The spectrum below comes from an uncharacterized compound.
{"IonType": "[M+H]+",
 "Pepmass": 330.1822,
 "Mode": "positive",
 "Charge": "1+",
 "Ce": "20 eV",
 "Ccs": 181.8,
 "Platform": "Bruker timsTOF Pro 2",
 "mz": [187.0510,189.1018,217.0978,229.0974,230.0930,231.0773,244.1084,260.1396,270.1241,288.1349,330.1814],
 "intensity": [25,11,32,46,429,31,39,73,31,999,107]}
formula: C18H23N3O3
smiles: O=C(c1cc(C2CC2)nc2onc(C(C)C)c12)N1CCOC(C)C1
name: 4-[6-cyclopropyl-3-(propan-2-yl)-[1,2]oxazolo[5,4-b]pyridine-4-carbonyl]-2-methylmorpholine
